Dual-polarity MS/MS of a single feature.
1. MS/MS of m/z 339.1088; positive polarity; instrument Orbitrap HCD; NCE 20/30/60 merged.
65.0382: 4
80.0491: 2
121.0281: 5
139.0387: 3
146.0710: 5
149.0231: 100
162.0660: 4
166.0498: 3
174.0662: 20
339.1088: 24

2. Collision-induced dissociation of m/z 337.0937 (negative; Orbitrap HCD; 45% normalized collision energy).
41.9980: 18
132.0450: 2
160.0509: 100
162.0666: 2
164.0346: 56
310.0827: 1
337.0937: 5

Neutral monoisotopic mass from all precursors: 338.1015 from 339.1088 as [M+H]+, 338.1010 from 337.0937 as [M-H]-.
Determine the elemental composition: C17H14N4O4
Propose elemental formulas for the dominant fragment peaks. from the [M+H]+ precursor, 174.0662 C9H8N3O+; 149.0231 C8H5O3+; 146.0710 C8H8N3+; 121.0281 C7H5O2+; 65.0382 C5H5+
Annotated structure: O=C(c1ccc2c(c1)OCO2)N1CCc2nc3cc[nH]n3c(=O)c2C1
What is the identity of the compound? 7-(1,3-benzodioxol-5-ylcarbonyl)-5,6,7,8-tetrahydropyrazolo[1,5-a]pyrido[4,3-d]pyrimidin-9(1H)-one
